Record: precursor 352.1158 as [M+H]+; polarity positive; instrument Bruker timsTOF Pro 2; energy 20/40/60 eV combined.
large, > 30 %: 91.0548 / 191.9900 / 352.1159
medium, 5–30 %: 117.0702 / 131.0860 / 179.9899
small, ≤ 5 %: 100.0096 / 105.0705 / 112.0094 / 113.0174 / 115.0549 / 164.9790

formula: C16H21N3O2S2
smiles: NS(=O)(=O)c1cnc(N2CCCCC2CCc2ccccc2)s1
